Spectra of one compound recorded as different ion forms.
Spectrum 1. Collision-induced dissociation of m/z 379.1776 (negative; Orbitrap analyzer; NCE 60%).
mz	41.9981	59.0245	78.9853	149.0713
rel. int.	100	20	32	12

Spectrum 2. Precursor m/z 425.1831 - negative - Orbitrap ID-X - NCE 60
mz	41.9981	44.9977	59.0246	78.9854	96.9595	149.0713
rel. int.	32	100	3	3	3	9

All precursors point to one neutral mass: 380.1849 from 379.1776 as [M-H]-; 380.1849 from 425.1831 as [M+HCOO]-.
{"formula": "C21H24N4O3", "fragments": "from the [M+HCOO]- precursor, 149.0713 C8H9N2O-, 59.0246 CH3N2O-, 41.9981 CNO-", "smiles": "NC(=O)NCc1ccc(C(=O)NCC2CC(=O)N(Cc3ccccc3)C2)cc1"}
